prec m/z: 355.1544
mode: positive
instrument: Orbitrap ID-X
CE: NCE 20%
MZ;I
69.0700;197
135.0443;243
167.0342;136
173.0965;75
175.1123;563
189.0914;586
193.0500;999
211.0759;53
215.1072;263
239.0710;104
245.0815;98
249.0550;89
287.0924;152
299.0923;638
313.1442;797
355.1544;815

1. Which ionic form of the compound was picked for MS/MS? [M+H]+
2. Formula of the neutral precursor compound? C21H22O5
3. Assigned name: Licochalcone D
4. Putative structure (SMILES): COc1c(C=CC(=O)c2ccc(O)c(CC=C(C)C)c2)ccc(O)c1O
